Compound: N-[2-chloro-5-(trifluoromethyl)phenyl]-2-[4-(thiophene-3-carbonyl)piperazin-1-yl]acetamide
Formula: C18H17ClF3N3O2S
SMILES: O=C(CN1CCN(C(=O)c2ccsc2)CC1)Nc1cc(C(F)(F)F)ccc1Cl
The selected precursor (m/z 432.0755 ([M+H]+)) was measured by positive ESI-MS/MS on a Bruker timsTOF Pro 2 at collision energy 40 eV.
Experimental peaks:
strong (>30%): 110.9903 [C5H3OS+]
medium (5-30%): 154.0325 [C7H8NOS+] 209.0750
weak (<5%): 82.9952 [C4H3S+] 99.0920 [C5H11N2+] 180.0481 [C9H10NOS+]
